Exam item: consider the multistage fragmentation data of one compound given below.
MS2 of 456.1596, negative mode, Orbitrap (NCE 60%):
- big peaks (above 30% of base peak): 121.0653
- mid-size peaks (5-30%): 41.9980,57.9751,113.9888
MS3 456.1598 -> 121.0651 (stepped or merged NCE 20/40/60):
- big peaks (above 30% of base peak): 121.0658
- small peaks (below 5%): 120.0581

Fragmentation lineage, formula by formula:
C23H26N3O5S- -(C15H17N3O4S)-> C8H9O-
Question: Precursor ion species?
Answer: [M+HCOO]-
Question: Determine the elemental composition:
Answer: C22H25N3O3S
Question: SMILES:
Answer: Cc1cc(C)c(NC(=O)CSc2nnc(COc3c(C)cccc3C)o2)c(C)c1
